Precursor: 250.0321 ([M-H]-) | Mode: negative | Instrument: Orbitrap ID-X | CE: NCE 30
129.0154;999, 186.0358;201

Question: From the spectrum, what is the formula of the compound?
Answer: C12H7F2NO3
Question: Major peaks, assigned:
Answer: 186.0358 C11H5FNO-; 129.0154 C6H3F2O-
Question: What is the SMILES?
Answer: O=C(O)c1ccnc(Oc2ccc(F)cc2F)c1
